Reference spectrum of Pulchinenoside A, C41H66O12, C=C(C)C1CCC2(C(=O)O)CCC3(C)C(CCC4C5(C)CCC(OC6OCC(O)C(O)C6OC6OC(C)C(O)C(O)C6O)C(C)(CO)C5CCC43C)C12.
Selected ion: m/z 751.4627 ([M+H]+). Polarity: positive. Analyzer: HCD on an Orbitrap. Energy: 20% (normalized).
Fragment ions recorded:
mz: [85.028, 109.101, 115.039, 129.055, 147.065, 177.164, 203.180, 437.343]
intensity: [100, 44, 56, 80, 42, 73, 58, 49]
